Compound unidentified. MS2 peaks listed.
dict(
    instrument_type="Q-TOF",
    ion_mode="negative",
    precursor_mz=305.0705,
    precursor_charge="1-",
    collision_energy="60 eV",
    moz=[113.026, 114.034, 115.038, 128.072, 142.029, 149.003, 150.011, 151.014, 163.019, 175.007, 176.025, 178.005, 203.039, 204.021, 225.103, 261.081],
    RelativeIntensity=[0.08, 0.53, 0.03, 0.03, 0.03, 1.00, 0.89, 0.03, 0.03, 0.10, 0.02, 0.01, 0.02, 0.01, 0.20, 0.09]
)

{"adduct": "[M-H]-", "fragments": "225.103 C14H13N2O-, 150.011 C8H5ClN-, 114.034 C8H4N-", "formula": "C15H15ClN2O3", "rdbe": "9", "smiles": "O=C(O)C1CCCCN1C(=O)c1cc2cc(Cl)ccc2[nH]1"}
